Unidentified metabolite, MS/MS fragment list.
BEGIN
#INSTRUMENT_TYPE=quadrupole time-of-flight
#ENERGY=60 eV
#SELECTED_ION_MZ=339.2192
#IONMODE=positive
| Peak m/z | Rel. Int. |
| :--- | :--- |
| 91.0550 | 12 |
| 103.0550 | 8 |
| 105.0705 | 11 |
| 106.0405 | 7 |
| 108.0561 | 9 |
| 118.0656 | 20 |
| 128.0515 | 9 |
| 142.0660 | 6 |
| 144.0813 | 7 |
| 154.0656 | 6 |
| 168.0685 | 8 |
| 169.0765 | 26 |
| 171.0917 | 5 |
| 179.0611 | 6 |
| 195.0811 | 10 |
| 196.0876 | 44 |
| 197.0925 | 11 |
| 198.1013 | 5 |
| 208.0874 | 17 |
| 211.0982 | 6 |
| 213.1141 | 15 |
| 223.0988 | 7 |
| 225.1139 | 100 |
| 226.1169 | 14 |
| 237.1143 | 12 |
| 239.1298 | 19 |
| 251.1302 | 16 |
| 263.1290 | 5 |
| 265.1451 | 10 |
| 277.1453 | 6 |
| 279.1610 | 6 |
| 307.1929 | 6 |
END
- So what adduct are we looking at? [M+H]+
- Annotate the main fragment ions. 251.1302 C15H15N4+; 239.1298 C14H15N4+; 225.1139 C13H13N4+; 213.1141 C12H13N4+; 208.0874 C13H10N3+; 196.0876 C12H10N3+; 169.0765 C11H9N2+; 118.0656 C8H8N+
- Diagnostic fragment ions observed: 91.0550 = benzyl/tropylium
- So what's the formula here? C20H26N4O
- Write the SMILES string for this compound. CC(CO)C1CCN(c2nccc(N3Cc4ccccc4C3)n2)CC1
